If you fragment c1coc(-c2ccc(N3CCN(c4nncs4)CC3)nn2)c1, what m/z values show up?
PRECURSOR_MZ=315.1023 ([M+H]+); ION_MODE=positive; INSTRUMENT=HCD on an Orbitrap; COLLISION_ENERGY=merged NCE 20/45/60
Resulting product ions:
strong (>30%): 315.1021 [C14H15N6OS+] 188.0816 [C10H10N3O+]
medium (5-30%): 214.0974 [C12H12N3O+] 128.0274 [C4H6N3S+] 154.0430 [C6H8N3S+] 133.0758 [C8H9N2+] 160.0867 [C9H10N3+]
weak (<5%): 145.0394 [C8H5N2O+] 42.0338 [C2H4N+] 118.0523 [C7H6N2+] 107.0601
